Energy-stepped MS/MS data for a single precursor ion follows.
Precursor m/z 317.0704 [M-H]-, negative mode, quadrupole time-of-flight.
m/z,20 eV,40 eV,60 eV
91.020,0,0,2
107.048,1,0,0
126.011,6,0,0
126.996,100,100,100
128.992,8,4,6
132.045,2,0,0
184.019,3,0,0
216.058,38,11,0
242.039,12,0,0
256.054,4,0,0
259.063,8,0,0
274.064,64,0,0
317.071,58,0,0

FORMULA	C16H15ClN2O3
SMILES	NC(=O)Cc1ccccc1NC(=O)COc1ccc(Cl)cc1
